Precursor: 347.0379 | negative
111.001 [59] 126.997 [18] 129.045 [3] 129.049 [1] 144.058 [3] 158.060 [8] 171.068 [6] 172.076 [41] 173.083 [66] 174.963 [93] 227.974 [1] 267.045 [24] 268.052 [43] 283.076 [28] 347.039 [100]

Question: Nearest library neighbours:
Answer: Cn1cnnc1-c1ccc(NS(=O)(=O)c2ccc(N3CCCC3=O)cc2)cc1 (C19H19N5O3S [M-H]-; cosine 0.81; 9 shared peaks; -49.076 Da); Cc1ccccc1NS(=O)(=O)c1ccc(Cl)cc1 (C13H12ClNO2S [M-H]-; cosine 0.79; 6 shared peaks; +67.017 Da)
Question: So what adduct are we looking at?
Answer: [M-H]-
Question: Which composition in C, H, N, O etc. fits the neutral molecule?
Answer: C15H13ClN4O2S
Question: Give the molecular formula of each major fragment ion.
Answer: 174.963 C6H4ClO2S-; 173.083 C9H9N4-; 111.001 C6H4Cl-
Question: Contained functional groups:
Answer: sulfonamide; benzene ring; pyridine; pyrazole; aryl chloride
Question: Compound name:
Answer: 4-chloro-N-[1-methyl-3-(pyridin-4-yl)-1H-pyrazol-5-yl]benzene-1-sulfonamide
Question: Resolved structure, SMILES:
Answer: Cn1nc(-c2ccncc2)cc1NS(=O)(=O)c1ccc(Cl)cc1
Question: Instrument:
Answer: Bruker timsTOF Pro 2
Question: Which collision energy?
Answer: 40 eV
Question: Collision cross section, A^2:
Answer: 180.1
